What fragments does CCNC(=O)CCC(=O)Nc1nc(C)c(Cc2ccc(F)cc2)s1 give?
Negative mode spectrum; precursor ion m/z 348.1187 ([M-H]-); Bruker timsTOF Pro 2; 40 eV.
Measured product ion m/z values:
- abundant [above 30% of base peak]: 112.010
- less abundant [5-30%]: 194.045	221.054	153.018
